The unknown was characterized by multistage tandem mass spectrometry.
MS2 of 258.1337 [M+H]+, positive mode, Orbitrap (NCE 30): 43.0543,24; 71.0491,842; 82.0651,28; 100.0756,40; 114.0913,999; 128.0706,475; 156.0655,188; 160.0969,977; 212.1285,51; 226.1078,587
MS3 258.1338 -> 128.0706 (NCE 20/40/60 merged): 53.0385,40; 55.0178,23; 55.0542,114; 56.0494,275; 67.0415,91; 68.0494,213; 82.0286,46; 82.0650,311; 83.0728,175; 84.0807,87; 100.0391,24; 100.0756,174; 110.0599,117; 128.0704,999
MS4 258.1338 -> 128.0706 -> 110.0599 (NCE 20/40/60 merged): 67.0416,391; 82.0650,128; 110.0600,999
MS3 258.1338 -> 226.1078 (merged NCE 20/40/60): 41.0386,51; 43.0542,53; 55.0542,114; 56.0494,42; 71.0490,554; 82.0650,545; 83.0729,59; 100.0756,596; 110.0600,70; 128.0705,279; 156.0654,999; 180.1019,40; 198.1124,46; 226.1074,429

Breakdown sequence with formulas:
C12H20NO5+ -(C6H10O3)-> C6H10NO2+ -(H2O)-> C6H8NO+
C12H20NO5+ -(CH4O)-> C11H16NO4+
1. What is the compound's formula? C12H19NO5
2. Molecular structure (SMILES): C1COC(C(=O)N2CCCC2(COC)C(=O)O)C1
